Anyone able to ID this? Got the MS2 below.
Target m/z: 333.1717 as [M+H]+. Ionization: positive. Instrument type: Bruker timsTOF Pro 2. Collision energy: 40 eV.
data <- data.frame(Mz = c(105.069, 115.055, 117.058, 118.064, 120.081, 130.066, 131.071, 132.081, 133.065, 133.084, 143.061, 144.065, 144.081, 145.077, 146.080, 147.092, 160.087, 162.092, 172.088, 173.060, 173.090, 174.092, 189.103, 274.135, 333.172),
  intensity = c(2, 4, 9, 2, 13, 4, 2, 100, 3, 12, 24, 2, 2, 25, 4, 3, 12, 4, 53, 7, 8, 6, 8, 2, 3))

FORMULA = C20H20N4O
SMILES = CC(=O)Nc1cccc2c1CCN(c1nc3ccccc3nc1C)C2
